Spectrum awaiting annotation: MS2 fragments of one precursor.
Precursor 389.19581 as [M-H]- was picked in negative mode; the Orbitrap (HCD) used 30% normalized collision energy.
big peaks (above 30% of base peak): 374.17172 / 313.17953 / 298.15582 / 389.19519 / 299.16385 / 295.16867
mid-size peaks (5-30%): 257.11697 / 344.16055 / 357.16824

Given [M-H]-, one obtains M = 389.19581 + 1.0073 = 390.2031 Da.
5 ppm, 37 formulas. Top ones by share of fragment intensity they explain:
C12H28F2N6O6 -1.9 ppm, 100%
C22H30O6 -3.0 ppm, 100%
C13H32FN4O6P -3.2 ppm, 100%
C14H32ClFN4O5 -3.7 ppm, 80%
Result: C22H30O6 (-3.0 ppm, RDBE 8). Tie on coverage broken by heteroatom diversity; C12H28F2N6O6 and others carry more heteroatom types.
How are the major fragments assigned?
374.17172 C21H26O6-, loss of a methyl radical (CH3)
344.16055 C20H24O5-, loss of C2H5O
313.17953 C20H25O3-, loss of C2H4O3
299.16385 C19H23O3-, loss of C3H6O3
298.15582 C19H22O3-, loss of C3H7O3
295.16867 C20H23O2-, loss of C2H6O4
257.11697 C16H17O3-, loss of C6H12O3
Verdict: 11,12-Dihydroxy-7,14-dimethoxy-8,11,13-abietatrien-20,6-olide, formula C22H30O6, SMILES COc1c(C(C)C)c(O)c(O)c2c1C(OC)C1OC(=O)C23CCCC(C)(C)C13.
What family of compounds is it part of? Prenol lipids / Terpene lactones
Biological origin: Salvia rosmarinus, Salvia officinalis
